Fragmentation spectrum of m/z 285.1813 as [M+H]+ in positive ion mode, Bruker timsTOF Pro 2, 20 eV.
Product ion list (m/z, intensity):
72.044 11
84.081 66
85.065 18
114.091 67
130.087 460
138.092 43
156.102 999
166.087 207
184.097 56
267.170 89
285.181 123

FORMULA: C14H24N2O4
SMILES: CC(C)(C)C(=O)NCCC(=O)N1CCCCC1C(=O)O
NAME: 1-[3-(2,2-dimethylpropanamido)propanoyl]piperidine-2-carboxylic acid
